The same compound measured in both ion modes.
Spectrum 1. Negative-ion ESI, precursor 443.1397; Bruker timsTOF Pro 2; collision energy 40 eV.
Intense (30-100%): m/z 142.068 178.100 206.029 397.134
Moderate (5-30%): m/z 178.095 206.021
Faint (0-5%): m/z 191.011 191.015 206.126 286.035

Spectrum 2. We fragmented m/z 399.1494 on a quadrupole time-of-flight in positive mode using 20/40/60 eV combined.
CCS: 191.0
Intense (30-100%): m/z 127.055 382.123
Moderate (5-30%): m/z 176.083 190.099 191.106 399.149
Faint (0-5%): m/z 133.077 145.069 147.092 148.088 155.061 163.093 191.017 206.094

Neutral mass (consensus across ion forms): 398.1415 from 443.1397 as [M+HCOO]-, 398.1421 from 399.1494 as [M+H]+
- Composition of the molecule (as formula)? C20H22N4O3S
- Note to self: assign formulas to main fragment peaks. from the [M+H]+ precursor, 382.123 C20H20N3O3S+, 191.017 C10H7O2S+, 190.099 C10H12N3O+, 176.083 C9H10N3O+, 127.055 C10H7+
- Proposed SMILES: Cn1cc(C(N)=O)c(C2CCCN(S(=O)(=O)c3cccc4ccccc34)C2)n1
- Any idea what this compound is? 1-methyl-3-[1-(naphthalene-1-sulfonyl)piperidin-3-yl]-1H-pyrazole-4-carboxamide
